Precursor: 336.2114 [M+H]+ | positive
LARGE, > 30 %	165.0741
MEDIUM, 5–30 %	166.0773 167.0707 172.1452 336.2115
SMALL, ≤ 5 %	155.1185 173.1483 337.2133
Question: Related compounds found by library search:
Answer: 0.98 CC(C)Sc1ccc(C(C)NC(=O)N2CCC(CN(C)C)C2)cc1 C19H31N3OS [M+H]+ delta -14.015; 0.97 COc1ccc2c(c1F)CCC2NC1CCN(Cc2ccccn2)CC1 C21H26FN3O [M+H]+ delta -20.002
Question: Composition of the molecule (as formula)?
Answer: C18H29N3OS
Question: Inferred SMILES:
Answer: CCSc1ccc(C(C)NC(=O)N2CCC(CN(C)C)C2)cc1
Question: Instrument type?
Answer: Bruker timsTOF Pro 2
Question: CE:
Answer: 20 eV
Question: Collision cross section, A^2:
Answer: 181.2
